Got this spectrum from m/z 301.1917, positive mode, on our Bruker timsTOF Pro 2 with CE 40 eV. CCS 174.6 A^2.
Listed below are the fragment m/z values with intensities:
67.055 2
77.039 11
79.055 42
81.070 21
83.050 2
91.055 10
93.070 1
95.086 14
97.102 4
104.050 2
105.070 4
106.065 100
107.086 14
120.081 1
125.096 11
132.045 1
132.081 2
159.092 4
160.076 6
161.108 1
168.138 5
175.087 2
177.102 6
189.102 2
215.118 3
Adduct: [M+H]+
Formula: C18H24N2O2
Groups: lactam, secondary amine, benzene ring
Smiles: O=C1C(NC2CCCC3OCCC23)CCN1c1ccccc1
